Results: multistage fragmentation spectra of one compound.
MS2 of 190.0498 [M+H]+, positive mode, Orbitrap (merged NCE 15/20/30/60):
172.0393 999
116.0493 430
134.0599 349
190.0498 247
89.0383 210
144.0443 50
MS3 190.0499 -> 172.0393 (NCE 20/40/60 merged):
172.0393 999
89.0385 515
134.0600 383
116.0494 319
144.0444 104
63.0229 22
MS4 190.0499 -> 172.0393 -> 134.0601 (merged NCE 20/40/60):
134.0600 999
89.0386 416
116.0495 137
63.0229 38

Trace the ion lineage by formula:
C10H8NO3+ -(H2O)-> C10H6NO2+
Elemental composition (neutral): C10H7NO3
Structure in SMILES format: O=C(O)c1ccc2cccnc2c1O
